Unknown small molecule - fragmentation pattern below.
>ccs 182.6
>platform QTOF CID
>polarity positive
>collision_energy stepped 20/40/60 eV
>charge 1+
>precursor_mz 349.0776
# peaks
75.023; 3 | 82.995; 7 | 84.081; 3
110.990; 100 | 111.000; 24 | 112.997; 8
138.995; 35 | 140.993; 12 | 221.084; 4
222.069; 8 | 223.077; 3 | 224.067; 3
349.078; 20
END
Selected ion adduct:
[M+H]+
Molecular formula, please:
C17H17ClN2O2S
SMILES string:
O=C(NC1CCN(C(=O)c2cccc(Cl)c2)CC1)c1ccsc1
